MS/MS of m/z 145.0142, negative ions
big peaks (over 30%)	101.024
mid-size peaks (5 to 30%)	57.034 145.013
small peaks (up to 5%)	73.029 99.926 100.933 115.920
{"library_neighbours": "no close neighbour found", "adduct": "[M-H]-", "neutral_mass": "146.0215", "candidate_formulas": "C5H6O5 (-0.3 ppm)", "formula": "C5H6O5", "fragments": "101.024 C4H5O3-, 73.029 C3H5O2-, 57.034 C3H5O-", "class": "Organic acids and derivatives > Keto acids and derivatives", "np_class": "Fatty acids; Fatty Acids and Conjugates; Dicarboxylic acids", "smiles": "C(=O)(O)CCC(=O)C(=O)O", "name": "2-ketoglutaric acid", "reported_from": "Caenorhabditis elegans, Oryza sativa, Homo sapiens, Streptomyces venezuelae, among others", "instrument": "Orbitrap ID-X, MSn scans merged into one pseudo-MS2", "collision_energy": "NCE 15/20/40/60 merged"}
